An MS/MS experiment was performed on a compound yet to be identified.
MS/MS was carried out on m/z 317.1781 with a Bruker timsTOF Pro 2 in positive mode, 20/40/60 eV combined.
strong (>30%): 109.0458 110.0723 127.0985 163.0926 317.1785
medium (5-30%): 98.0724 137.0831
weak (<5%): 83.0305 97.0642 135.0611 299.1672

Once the [M+H]+ adduct is accounted for, M = 317.1781 - 1.0073 = 316.1708 Da.
Formula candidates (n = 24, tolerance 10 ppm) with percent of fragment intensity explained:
C14H22F2N4O2 -0.8 ppm, 100%
C15H26FN2O2P -2.4 ppm, 100%
C17H21FN4O +2.8 ppm, 100%
C10H18F2N10 +7.7 ppm, 99%
Equal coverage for C17H21FN4O and C14H22F2N4O2 in the MS/MS; the formula we report is C17H21FN4O (+2.8 ppm, RDBE 9).
Fragment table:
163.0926 C11H12F+, loss of C6H10N4O
127.0985 C5H11N4+, loss of C12H11FO
109.0458 C7H6F+, loss of C10H16N4O; fluorobenzyl
98.0724 C4H8N3+, loss of C13H14FNO
Answer: C17H21FN4O, Cn1cnnc1CCNC(=O)C1(c2ccc(F)cc2)CCCC1
